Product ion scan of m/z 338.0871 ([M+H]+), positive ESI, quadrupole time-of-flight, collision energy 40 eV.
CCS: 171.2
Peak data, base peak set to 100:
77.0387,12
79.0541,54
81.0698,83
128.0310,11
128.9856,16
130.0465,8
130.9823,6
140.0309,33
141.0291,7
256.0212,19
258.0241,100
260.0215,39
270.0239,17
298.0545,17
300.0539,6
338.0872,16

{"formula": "C16H14ClF2N3O", "smiles": "CC12CC(CN1c1cnn(-c3ccc(F)cc3F)c(=O)c1Cl)C2"}
